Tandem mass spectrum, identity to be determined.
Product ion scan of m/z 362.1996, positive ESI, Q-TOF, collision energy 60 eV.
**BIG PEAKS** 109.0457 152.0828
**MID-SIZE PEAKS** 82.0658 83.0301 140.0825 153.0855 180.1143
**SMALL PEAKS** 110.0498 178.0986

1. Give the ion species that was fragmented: [M+H]+
2. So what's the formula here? C18H24FN5O2
3. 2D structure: C1CCCn2c1nn(CCCNC(=O)N(C)Cc1ccc(F)cc1)c2=O
